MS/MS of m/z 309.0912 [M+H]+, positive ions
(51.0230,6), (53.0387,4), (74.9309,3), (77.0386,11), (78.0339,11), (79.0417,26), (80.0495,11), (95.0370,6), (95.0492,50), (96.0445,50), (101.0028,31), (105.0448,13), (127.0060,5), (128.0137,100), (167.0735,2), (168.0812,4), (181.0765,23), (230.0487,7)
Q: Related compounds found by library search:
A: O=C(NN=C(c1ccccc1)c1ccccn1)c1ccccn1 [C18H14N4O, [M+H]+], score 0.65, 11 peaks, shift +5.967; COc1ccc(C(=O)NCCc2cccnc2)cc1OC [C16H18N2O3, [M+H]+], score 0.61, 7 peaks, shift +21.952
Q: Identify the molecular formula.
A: C17H13ClN4
Q: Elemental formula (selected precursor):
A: C17H14ClN4+
Q: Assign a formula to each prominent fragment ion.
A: 181.0765 C12H9N2+; 128.0137 C5H5ClN2+; 79.0417 C5H5N+
Q: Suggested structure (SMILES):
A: Clc1ccc(NN=C(c2ccccc2)c2ccccn2)nc1
Q: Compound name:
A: JIB 04
Q: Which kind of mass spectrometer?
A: Orbitrap ID-X
Q: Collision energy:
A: NCE 60
